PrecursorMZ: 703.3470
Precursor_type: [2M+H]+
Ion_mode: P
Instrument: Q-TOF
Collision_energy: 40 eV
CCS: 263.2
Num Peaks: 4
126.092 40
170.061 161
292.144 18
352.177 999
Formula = C19H21N5O2
Fragments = 352.177 C19H22N5O2+; 170.061 C11H8NO+
Smiles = COC1CN(C(=O)c2ccc(C3(C#N)CC3)cc2)CC1c1cn(C)nn1
